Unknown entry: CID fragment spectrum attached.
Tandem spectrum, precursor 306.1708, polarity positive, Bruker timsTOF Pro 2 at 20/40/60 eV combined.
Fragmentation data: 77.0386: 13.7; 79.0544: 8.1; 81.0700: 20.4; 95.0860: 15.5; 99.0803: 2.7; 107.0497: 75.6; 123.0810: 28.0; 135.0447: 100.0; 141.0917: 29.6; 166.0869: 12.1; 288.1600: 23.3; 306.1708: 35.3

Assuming [M+H]+, what neutral mass results? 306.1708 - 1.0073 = 305.1635 Da.
Within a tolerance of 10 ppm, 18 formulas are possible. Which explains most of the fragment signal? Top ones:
C10H23N7O2S +0.4 ppm, 62%
C17H23NO4 +2.7 ppm, 99%
C11H24N5O3P +6.1 ppm, 69%
C10H20FN7O3 +7.7 ppm, 69%
Fragments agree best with C17H23NO4, which has 7 rings plus double bonds and a +2.7 ppm error.
Going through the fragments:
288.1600 C17H22NO3+, loss of water (H2O)
166.0869 C9H12NO2+, loss of C8H12O2
141.0917 C8H13O2+, loss of C9H11NO2
135.0447 C8H7O2+, loss of C9H17NO2
123.0810 C8H11O+, loss of C9H13NO3
107.0497 C7H7O+, loss of C10H17NO3
95.0860 C7H11+, loss of C10H13NO4
81.0700 C6H9+, loss of C11H15NO4
77.0386 C6H5+, loss of C11H19NO4; phenyl
Fragment-to-structure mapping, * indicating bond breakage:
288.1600 *C(=O)c1ccc(CN(C)C(=O)CCC2CCC(C)O2)cc1
166.0869 *N(C)Cc1ccc(C(=O)O)cc1
141.0917 *C(=O)CCC1CCC(C)O1
135.0447 *Cc1ccc(C(=O)O)cc1
It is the C17H23NO4 compound drawn as CC1CCC(CCC(=O)N(C)Cc2ccc(C(=O)O)cc2)O1.
